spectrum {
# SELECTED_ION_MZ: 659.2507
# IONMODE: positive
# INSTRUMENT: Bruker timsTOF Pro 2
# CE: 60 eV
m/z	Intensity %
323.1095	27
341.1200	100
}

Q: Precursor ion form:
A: [2M+Na]+
Q: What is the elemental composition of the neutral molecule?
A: C13H17F3N4O2
